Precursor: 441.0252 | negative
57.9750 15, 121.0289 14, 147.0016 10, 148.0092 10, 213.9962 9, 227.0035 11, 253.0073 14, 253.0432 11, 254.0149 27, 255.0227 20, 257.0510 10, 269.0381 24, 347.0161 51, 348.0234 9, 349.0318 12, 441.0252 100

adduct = [M-H]-
neutral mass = 442.0327
formula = C17H18N2O6S3
smiles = CCS(=O)(=O)c1nc2ccc(NS(=O)(=O)c3cc(OC)ccc3OC)cc2s1
name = N-[2-(ETHANESULFONYL)-1,3-BENZOTHIAZOL-6-YL]-2,5-DIMETHOXYBENZENE-1-SULFONAMIDE
instrument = Orbitrap ID-X
collision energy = stepped or merged NCE 20/45/60
